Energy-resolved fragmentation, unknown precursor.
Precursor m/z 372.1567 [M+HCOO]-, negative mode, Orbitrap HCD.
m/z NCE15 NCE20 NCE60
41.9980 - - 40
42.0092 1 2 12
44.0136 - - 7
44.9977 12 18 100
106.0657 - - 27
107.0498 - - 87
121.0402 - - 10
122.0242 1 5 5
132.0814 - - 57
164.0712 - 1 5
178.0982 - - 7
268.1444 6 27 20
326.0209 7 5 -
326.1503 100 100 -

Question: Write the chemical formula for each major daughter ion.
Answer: 326.1503 C18H20N3O3-, 268.1444 C16H18N3O-, 132.0814 C9H10N-, 121.0402 C6H5N2O-, 107.0498 C7H7O-, 106.0657 C7H8N-, 41.9980 CNO-
Question: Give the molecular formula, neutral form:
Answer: C18H21N3O3
Question: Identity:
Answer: N-[3-(2-p-Tolyloxy-acetylamino)-propyl]-nicotinamide
Question: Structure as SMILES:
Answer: Cc1ccc(OCC(=O)NCCCNC(=O)c2cccnc2)cc1
